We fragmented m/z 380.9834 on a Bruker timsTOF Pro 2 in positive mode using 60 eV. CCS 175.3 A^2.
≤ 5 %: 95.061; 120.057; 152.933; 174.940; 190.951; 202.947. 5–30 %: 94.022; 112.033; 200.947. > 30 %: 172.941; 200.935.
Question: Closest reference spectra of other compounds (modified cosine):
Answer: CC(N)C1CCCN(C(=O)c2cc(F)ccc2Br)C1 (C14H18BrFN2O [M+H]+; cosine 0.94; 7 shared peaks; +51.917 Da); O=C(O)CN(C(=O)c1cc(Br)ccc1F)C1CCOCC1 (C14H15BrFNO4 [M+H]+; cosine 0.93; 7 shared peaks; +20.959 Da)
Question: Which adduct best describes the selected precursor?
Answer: [M+H]+
Question: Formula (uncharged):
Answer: C14H10BrFN4OS
Question: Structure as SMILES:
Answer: c1(Br)ccc(F)cc1C(=O)Nc1nc(-c2cnn(C)c2)cs1
